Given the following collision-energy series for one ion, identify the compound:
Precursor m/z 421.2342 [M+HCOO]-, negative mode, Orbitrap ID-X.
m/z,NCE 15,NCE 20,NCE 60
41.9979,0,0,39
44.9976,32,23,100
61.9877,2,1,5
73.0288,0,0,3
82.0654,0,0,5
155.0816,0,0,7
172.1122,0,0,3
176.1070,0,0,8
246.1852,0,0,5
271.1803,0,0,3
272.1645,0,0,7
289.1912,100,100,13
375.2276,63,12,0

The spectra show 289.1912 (C17H25N2O2-) as the strongest signal at low energy, with 44.9976 (CHO2-) taking its place at high energy.
Question: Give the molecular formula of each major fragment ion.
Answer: 375.2276 C21H31N2O4-; 289.1912 C17H25N2O2-; 44.9976 CHO2-; 41.9979 CNO-
Question: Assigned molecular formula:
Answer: C21H32N2O4
Question: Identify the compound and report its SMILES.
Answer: COC(=O)CCNC(=O)C(CC(C)C)NC(=O)c1ccc(C(C)(C)C)cc1
